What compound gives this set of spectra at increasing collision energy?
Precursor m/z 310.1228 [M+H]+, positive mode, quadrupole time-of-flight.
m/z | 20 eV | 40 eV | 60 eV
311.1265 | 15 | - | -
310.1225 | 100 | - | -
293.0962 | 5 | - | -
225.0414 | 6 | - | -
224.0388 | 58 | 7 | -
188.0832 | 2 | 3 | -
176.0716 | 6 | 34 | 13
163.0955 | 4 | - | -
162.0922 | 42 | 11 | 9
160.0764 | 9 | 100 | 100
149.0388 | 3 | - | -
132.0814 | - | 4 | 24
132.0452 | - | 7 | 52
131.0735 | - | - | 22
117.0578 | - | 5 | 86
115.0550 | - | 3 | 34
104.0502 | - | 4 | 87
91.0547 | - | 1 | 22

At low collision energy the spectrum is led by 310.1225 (C14H20N3O3S+); at high energy, 160.0764 (C10H10NO+) takes over.
1. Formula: C14H19N3O3S
2. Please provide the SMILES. C1C(N)CCN1S(=O)(=O)c1ccc(N2CCCC2=O)cc1
3. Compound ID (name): 1-(4-{[(3S)-3-aminopyrrolidin-1-yl]sulfonyl}phenyl)pyrrolidin-2-one
